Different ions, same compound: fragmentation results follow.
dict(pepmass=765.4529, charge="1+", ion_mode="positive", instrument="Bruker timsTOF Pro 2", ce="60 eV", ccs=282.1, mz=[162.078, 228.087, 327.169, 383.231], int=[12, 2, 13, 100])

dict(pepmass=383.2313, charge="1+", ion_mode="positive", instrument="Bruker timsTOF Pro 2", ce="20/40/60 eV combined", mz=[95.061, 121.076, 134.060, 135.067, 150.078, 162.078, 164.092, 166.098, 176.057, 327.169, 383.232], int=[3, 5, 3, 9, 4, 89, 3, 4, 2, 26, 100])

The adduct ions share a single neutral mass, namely 382.2228 from 765.4529 as [2M+H]+, 382.2240 from 383.2313 as [M+H]+.
Which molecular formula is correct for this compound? C19H26N8O. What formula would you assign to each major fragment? from the [2M+H]+ precursor, 383.231 C19H27N8O+, 327.169 C15H19N8O+, 162.078 C7H8N5+. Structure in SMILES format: Cc1nnc2ccc(NCC3CC(=O)N(C(C)(C)C)C3c3cnn(C)c3)nn12.
